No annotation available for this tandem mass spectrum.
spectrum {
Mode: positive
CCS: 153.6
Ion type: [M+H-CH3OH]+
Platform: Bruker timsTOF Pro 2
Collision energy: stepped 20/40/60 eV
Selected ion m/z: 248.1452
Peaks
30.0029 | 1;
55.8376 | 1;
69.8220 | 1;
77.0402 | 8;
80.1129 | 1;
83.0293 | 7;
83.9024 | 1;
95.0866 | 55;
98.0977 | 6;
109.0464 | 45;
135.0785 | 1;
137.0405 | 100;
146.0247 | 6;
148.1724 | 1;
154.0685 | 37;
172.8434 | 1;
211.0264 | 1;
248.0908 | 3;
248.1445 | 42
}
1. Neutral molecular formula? C16H22FNO2
2. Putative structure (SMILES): COCC1CCC(NC(=O)c2cc(F)ccc2C)CC1
